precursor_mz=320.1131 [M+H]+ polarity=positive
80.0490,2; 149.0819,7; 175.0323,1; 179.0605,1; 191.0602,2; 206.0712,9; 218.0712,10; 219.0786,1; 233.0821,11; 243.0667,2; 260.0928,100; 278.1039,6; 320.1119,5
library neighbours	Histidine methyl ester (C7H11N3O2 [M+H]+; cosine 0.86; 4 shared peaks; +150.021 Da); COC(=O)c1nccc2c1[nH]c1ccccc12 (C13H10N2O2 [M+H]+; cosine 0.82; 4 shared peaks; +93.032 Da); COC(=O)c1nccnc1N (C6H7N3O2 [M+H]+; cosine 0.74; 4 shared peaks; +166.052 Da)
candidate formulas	C14H19F2NO3S (+1.4 ppm), C17H21NOS2 (-2.0 ppm), C9H23ClFN5S2 (-2.9 ppm), C11H18ClN5O4 (+3.4 ppm), C17H13N5O2 (-3.5 ppm); 28 CHNOPSFCl formulas within 5 ppm
formula	C17H13N5O2
fragments	278.1039 C15H12N5O+, 260.0928 C15H10N5+
smiles	COC(=O)c1cc2c([nH]c3ccccc32)c(-c2ccnc(N)n2)n1
instrument	Orbitrap ID-X
collision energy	60% (normalized)
